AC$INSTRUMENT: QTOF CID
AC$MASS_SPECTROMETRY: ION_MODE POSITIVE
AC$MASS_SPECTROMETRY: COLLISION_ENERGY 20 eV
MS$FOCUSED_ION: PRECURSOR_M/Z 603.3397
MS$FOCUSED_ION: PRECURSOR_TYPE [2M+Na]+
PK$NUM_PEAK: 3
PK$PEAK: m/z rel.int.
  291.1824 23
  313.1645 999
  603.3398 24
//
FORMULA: C15H22N4O2
RDBE: 7
